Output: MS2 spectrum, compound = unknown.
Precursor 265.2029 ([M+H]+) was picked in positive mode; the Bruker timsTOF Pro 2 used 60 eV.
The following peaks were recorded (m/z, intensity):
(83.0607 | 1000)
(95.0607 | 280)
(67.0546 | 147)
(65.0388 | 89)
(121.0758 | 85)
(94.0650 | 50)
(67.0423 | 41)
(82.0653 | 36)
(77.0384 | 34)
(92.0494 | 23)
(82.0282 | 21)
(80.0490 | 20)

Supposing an [M+H]+ ion, M works out to 265.2029 - 1.0073 = 264.1956 Da.
Candidates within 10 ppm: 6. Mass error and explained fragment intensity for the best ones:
C14H24N4O +2.3 ppm, 100%
C12H29N2O2P -3.9 ppm, 2%
C13H28O5 +7.4 ppm, 0%
C7H21FN10 +8.2 ppm, 67%
The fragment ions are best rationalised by C14H24N4O (delta +2.3 ppm, RDBE 5).
Can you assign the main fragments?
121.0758 C7H9N2+, loss of C7H16N2O
95.0607 C5H7N2+, loss of C9H18N2O
94.0650 C6H8N+, loss of C8H17N3O
83.0607 C4H7N2+, loss of C10H18N2O
82.0653 C5H8N+, loss of C9H17N3O
67.0546 C5H7+, loss of C9H18N4O
67.0423 C4H5N+, loss of C10H20N3O
65.0388 C5H5+, loss of C9H20N4O
Substructures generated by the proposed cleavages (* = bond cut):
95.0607 *C(*)n1cc(C)cn1
83.0607 *n1cc(C)cn1
82.0653 *C1CCN(*)CC1
Annotation: n1(C2CCN(C(=O)N(C)C(C)C)CC2)cc(C)cn1, C14H24N4O
